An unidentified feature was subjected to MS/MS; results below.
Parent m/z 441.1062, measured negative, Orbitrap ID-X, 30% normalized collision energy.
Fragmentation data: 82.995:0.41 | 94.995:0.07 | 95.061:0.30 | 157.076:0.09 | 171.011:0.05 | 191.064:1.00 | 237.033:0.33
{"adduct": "[M-H]-", "formula": "C21H22N4O3S2", "smiles": "Cc1cc(C)n(C(CNS(=O)(=O)c2ccc(-c3coc(C)n3)cc2)c2cccs2)n1"}
